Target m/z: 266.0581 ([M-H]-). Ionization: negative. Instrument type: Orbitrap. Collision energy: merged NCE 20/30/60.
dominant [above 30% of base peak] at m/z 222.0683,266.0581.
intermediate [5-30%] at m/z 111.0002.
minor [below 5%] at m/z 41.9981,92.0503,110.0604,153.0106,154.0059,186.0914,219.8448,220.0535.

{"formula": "C13H14ClNO3", "smiles": "O=C(O)C1CCN(C(=O)c2ccc(Cl)cc2)CC1"}
